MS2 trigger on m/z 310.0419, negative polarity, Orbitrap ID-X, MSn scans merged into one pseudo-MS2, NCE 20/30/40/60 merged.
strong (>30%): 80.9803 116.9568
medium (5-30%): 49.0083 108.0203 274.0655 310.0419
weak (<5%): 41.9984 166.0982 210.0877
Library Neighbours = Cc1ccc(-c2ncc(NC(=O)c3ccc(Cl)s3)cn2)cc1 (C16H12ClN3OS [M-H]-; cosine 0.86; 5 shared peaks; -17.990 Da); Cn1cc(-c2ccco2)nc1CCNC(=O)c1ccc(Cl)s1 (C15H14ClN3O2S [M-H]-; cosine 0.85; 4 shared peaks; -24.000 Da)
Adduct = [M-H]-
Formula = C13H14ClN3O2S
Fragments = 274.0655 C13H12N3O2S-, 166.0982 C8H12N3O-, 116.9568 C4H2ClS-, 108.0203 C4H2N3O-, 80.9803 C4HS-
Neutral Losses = ClH (hydrogen chloride) to 274.0655
Diagnostic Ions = 41.9984 = cyanate
Rdbe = 8
Smiles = O=C(Nc1cnn(CC2CCCO2)c1)c1ccc(Cl)s1
